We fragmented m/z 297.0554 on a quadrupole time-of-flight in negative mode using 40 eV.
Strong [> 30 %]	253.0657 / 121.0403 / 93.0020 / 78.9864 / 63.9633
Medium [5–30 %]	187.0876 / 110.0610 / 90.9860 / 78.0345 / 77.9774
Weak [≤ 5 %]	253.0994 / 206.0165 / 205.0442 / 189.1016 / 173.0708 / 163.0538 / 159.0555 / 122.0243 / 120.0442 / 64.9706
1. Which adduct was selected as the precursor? [M-H]-
2. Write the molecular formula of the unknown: C12H14N2O5S
3. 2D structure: O=C(NC1CCCS(=O)(=O)C1)c1ccc(C(=O)O)nc1
4. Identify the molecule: 5-[(1,1-dioxo-1lambda6-thian-3-yl)carbamoyl]pyridine-2-carboxylic acid
